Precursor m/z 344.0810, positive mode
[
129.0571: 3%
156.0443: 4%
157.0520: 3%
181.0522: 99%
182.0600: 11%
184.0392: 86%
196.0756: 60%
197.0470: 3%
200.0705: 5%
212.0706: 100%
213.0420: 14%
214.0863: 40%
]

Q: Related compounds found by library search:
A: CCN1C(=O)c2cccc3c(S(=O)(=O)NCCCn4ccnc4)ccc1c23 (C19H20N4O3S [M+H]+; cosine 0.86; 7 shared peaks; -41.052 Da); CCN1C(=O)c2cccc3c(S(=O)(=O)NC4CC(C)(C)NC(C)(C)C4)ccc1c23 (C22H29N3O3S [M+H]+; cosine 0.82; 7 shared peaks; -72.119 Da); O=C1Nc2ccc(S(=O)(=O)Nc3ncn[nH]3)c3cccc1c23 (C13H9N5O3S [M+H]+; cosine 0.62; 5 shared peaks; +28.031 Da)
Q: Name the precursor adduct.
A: [M+H]+
Q: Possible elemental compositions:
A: C15H13N5O3S (-0.5 ppm), C12H17ClF3N3OS (+1.2 ppm), C10H14ClN9OS (+1.9 ppm), C13H20Cl2FNO4 (-4.7 ppm); 47 CHNOPSFCl formulas within 5 ppm
Q: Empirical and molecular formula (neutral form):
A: C15H13N5O3S
Q: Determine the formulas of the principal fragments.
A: 196.0756 C13H10NO+; 182.0600 C12H8NO+; 181.0522 C12H7NO+
Q: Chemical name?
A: 1-ethyl-2-oxo-N-(1H-1,2,4-triazol-3-yl)-1,2-dihydrobenzo[cd]indole-6-sulfonamide
Q: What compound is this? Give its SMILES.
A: CCN1C(=O)c2cccc3c(S(=O)(=O)Nc4ncn[nH]4)ccc1c23
Q: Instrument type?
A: Orbitrap ID-X
Q: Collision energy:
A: NCE 60
